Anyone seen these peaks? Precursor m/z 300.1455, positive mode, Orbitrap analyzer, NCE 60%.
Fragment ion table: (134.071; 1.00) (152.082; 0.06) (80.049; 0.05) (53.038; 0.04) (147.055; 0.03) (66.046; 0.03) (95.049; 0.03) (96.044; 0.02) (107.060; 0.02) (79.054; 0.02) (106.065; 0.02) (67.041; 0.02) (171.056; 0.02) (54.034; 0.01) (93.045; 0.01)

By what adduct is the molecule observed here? [M+H]+. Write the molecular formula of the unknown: C15H17N5O2. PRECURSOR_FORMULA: C15H18N5O2+. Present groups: methoxy; benzene ring. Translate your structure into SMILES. c1(COC)nc2n(n1)CC(Nc1nc3ccccc3o1)CC2.
